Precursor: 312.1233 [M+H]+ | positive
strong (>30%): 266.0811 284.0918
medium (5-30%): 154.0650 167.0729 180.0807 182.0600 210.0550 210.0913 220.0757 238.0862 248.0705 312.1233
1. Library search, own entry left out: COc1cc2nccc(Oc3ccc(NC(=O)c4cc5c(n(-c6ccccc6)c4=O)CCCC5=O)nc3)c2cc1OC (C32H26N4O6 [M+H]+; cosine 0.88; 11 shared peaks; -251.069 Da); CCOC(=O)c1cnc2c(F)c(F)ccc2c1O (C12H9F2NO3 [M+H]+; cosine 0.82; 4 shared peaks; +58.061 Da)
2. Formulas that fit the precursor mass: C18H17NO4 (+0.9 ppm), C10H21N3O6S (+2.9 ppm), C13H18ClN5O2 (+3.6 ppm); 17 CHNOPSFCl formulas within 5 ppm
3. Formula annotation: C18H17NO4
4. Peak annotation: 284.0918 C16H14NO4+; 266.0811 C16H12NO3+; 238.0862 C15H12NO2+; 182.0600 C12H8NO+; 167.0729 C12H9N+
5. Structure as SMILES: CCOC(=O)c1cc2c(n(-c3ccccc3)c1=O)CCCC2=O
6. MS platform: Orbitrap ID-X, MSn scans merged into one pseudo-MS2
7. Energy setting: NCE 20/30/40/60 merged
